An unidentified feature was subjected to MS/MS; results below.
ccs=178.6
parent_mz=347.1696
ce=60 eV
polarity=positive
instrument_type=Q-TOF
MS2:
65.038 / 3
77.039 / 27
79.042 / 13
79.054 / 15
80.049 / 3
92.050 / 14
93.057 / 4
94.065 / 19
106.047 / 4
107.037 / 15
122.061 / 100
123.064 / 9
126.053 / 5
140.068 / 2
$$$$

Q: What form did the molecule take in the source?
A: [M+H]+
Q: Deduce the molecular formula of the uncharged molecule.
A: C15H21F3N4O2
Q: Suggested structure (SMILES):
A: COc1cccc(CNC(=O)N2CCN(CC(F)(F)F)C(C)C2)n1
